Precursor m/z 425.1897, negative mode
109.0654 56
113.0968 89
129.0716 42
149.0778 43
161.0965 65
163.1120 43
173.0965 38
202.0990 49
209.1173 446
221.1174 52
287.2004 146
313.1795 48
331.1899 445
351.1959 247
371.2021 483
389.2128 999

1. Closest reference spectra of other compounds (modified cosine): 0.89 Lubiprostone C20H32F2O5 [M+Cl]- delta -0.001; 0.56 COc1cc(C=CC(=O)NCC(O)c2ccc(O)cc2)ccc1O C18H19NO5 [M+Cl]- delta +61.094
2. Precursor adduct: [M+Cl]-
3. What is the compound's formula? C20H32F2O5
4. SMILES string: CCCCC(F)(F)C(=O)CCC1C(O)CC(=O)C1CCCCCCC(=O)O
5. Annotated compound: Prostan-1-oic acid, 16,16-difluoro-11-hydroxy-9,15-dioxo-, (11alpha)-
6. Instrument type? Orbitrap ID-X, MSn scans merged into one pseudo-MS2
7. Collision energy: NCE 15/20/40/60 merged
